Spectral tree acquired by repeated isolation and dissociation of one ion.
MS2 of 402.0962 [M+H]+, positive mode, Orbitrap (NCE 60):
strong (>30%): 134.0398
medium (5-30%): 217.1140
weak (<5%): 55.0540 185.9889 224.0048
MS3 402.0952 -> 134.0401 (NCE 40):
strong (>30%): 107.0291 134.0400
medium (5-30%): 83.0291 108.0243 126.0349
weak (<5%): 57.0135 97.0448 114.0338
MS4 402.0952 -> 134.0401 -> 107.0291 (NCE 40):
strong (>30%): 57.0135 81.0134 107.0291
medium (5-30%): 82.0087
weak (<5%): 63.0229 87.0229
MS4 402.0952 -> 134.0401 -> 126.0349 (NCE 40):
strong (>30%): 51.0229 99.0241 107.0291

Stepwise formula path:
C19H18ClFN5S+ -(C11H13ClN4S)-> C8H5FN+ -(CHN)-> C7H4F+
{"formula": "C19H17ClFN5S", "class": "Benzylpiperidines", "smiles": "N#Cc1cc(CN2CCC(Nc3ncnc4sc(Cl)cc34)CC2)ccc1F"}
